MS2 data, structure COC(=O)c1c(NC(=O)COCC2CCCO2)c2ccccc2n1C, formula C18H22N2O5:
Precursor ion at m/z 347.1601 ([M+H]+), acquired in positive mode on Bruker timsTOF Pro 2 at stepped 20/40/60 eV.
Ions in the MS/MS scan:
abundant (>30%): 185.072 [C11H9N2O+] / 213.066 [C12H9N2O2+] / 315.134 [C17H19N2O4+] | less abundant (5-30%): 85.066 [C5H9O+] / 115.076 [C6H11O2+] / 142.054 [C9H6N2+] / 157.077 [C10H9N2+] / 217.098 [C12H13N2O2+] / 347.161 [C18H23N2O5+]
Collision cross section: 181.4
